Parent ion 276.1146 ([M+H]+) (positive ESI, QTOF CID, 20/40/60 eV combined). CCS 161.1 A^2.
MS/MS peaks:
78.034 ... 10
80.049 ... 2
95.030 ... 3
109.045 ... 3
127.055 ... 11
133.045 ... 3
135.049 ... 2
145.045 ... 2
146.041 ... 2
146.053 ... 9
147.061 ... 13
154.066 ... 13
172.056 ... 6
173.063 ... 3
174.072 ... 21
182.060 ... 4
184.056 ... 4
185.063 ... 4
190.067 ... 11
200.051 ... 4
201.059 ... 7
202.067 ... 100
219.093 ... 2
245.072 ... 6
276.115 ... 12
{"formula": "C14H14FN3O2", "smiles": "CNC(=O)NCc1cccnc1Oc1cccc(F)c1", "name": "1-{[2-(3-fluorophenoxy)pyridin-3-yl]methyl}-3-methylurea"}
